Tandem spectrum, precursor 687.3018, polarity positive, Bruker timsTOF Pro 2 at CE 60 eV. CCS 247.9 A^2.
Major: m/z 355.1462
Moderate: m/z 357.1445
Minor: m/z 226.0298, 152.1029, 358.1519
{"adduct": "[2M+Na]+", "formula": "C18H24N2O2S", "fragments": "226.0298 C11H9NNaOS+", "groups": "methoxy, urea, benzene ring, piperidine, thiophene", "smiles": "COCC1CCN(C(=O)NCCc2csc3ccccc23)CC1"}
